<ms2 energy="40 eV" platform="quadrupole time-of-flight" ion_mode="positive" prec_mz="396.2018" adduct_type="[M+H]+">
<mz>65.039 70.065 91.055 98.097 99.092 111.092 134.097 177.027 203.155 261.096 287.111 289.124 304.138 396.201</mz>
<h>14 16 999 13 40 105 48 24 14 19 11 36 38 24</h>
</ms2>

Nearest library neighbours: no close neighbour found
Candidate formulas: C19H24F3N5O (+3.1 ppm), C14H30F4N3O3P (-4.0 ppm), C18H28F3NO5 (+6.5 ppm), C19H30N3O4P (-7.3 ppm), C13H30ClN9OS (-9.4 ppm); 65 CHNOPSFCl formulas within 10 ppm
Deduce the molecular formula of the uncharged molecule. C19H24F3N5O
Give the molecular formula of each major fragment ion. 304.138 C12H17F3N5O+; 289.124 C15H15F2N4+; 134.097 C9H12N+; 111.092 C6H11N2+; 99.092 C5H11N2+; 91.055 C7H7+
Which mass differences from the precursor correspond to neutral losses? C7H8 (toluene) to 304.138
Q: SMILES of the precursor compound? CN1CCN(Cc2ccccc2)C(CNC(=O)c2cc(C(F)(F)F)nn2C)C1
Any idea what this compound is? N-[(1-benzyl-4-methylpiperazin-2-yl)methyl]-1-methyl-3-(trifluoromethyl)-1H-pyrazole-5-carboxamide
